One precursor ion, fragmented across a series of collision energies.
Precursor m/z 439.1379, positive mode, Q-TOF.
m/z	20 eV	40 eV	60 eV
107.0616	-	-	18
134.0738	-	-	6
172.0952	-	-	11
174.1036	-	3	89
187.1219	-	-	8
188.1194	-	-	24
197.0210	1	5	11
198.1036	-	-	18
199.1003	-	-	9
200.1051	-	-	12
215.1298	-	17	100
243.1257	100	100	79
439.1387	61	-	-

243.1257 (C13H15N4O+) rules the low-energy spectrum, and 215.1298 (C12H15N4+) rules the high-energy one.
Precursor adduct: [M+H]+. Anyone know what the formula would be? C21H22N6OS2. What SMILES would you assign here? Cc1cc(C)nc(-n2nc(C)c(CC(=O)Nc3nc(-c4ccc(C)s4)cs3)c2C)n1.
